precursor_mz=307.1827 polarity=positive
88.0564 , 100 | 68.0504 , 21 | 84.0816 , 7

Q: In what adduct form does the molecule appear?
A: [M+H]+
Q: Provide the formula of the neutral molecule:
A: C17H23FN2O2
Q: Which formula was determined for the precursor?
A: C17H24FN2O2+
Q: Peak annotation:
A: 88.0564 C4H7FN+; 84.0816 C5H10N+; 68.0504 C4H6N+
Q: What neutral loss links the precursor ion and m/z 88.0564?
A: C13H17NO2
Q: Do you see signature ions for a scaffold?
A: 84.0816 = tetrahydropyridinium (piperidine type)
Q: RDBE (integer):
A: 7
Q: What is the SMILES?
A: Cc1ccc(OC2CCN(C(=O)C3CC(F)CN3)CC2)cc1
Q: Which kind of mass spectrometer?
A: Bruker timsTOF Pro 2
Q: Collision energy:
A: 60 eV
Q: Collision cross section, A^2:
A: 180.2
